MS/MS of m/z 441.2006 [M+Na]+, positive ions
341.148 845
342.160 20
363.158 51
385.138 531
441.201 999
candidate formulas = C22H30N2O6 (+2.4 ppm), C20H32F2N2O3S (+2.9 ppm), C14H29F3N6O5 (-9.0 ppm); 113 CHNOPSFCl formulas within 10 ppm
formula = C22H30N2O6
precursor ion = C22H30N2NaO6+
fragments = 385.138 C18H22N2NaO6+; 341.148 C17H22N2NaO4+
smiles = CC(C)(C)OC(=O)N1CC(OCC(=O)N2CCCC2c2cccc3c2OCCO3)C1
instrument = Bruker timsTOF Pro 2
collision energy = 20 eV
ccs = 196.2
